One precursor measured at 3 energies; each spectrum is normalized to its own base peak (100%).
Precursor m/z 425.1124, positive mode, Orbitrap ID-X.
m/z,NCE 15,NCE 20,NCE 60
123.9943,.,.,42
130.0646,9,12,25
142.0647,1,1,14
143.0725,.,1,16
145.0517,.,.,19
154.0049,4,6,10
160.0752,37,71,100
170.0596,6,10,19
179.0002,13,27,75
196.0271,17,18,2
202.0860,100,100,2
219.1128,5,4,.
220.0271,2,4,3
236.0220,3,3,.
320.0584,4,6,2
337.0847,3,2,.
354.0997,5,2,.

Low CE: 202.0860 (C12H12NO2+) most intense. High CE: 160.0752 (C10H10NO+) most intense.
{"adduct": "[M+H]+", "fragments": "202.0860 C12H12NO2+; 170.0596 C11H8NO+; 160.0752 C10H10NO+; 143.0725 C10H9N+; 142.0647 C10H8N+; 130.0646 C9H8N+; 123.9943 C6H3ClN+", "formula": "C20H17ClN6O3", "smiles": "COC(=O)C(Cc1c[nH]c2ccccc12)NC(=O)c1ccc(Cl)cc1-n1cnnn1"}
